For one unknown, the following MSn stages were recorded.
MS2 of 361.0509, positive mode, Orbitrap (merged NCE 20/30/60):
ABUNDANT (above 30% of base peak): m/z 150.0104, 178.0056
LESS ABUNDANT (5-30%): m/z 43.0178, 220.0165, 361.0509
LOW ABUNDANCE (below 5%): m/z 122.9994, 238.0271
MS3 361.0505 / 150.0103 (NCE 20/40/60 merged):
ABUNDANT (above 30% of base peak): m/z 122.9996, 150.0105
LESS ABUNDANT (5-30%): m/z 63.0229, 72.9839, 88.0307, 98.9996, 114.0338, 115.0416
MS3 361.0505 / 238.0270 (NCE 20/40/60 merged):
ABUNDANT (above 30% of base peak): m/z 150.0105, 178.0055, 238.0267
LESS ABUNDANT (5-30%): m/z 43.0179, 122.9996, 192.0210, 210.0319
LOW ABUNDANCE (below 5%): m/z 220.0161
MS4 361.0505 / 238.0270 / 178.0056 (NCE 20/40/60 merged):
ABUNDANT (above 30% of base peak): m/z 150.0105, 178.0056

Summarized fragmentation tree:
C18H15Cl2N2O2+, minus C10H10ClNO2 gives C8H5ClN+
Q: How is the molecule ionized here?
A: [M+H]+
Q: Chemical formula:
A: C18H14Cl2N2O2
Q: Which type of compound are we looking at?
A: Benzenoids > Benzene and substituted derivatives > Anilides
Q: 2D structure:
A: Cc1onc(-c2ccccc2Cl)c1C(=O)N(C)c1ccc(Cl)cc1
Q: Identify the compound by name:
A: TGR5 Receptor Agonist
